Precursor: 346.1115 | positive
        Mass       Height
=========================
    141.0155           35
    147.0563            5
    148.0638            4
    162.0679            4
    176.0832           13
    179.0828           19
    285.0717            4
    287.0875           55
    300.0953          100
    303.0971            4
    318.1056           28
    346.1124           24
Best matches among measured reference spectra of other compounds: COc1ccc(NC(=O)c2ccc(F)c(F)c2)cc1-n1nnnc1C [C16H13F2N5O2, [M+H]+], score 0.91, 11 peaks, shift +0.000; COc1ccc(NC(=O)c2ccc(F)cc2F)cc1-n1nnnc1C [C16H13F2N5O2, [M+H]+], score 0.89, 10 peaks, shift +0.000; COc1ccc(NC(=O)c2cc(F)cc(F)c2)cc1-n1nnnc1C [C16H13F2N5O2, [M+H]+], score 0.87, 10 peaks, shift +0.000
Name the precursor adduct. [M+H]+
What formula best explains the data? C16H13F2N5O2
Molecular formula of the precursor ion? C16H14F2N5O2+
What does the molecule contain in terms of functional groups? amide, methoxy, benzene ring, aryl fluoride
Structural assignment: COc1ccc(NC(=O)c2c(F)cccc2F)cc1-n1nnnc1C
Identify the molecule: 2,6-difluoro-N-[4-methoxy-3-(5-methyl-1H-1,2,3,4-tetrazol-1-yl)phenyl]benzamide
Instrument: Bruker timsTOF Pro 2
CE: 20 eV
CCS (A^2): 259.3
